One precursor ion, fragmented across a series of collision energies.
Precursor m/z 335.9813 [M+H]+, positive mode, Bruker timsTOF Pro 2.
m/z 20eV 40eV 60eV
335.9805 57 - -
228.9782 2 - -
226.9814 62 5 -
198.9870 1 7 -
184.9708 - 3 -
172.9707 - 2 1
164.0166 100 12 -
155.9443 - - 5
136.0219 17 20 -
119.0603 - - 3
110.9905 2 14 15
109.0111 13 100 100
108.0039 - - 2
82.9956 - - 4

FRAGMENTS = 164.0166 C8H6NOS+; 136.0219 C7H6NS+
FORMULA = C13H10BrN3OS
SMILES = Brc1cccnc1NCc1coc(-c2cccs2)n1
NAME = 3-bromo-N-{[2-(thiophen-2-yl)-1,3-oxazol-4-yl]methyl}pyridin-2-amine
